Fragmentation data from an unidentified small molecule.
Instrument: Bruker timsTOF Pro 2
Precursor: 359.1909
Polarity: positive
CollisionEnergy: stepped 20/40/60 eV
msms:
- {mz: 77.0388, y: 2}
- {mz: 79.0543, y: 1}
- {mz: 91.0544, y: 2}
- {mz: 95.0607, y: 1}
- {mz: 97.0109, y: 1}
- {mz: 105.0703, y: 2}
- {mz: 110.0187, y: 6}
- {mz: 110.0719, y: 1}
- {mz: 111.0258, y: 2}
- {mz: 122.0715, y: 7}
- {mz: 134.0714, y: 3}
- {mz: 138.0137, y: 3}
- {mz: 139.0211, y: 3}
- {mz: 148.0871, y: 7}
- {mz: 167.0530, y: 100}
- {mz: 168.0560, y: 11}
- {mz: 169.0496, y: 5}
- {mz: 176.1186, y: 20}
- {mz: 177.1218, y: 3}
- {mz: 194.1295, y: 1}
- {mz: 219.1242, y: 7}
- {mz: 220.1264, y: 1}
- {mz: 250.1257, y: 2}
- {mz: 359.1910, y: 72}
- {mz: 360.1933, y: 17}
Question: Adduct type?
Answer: [M+H]+
Question: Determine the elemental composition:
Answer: C19H26N4OS
Question: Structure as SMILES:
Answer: CCCc1cc(C(=O)NC2CCCN(c3ccc(C)nn3)C2)sc1C
Question: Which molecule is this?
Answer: 5-methyl-N-[1-(6-methylpyridazin-3-yl)piperidin-3-yl]-4-propylthiophene-2-carboxamide
